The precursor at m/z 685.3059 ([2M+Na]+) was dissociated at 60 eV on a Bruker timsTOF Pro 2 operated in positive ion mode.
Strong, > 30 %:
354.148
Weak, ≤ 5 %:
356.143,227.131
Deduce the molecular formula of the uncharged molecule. C15H21N7S. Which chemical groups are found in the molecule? thioether, pyrimidine. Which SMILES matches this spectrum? CCCCc1c(C)nc2nc(SCc3ncnn3C)nn2c1C.
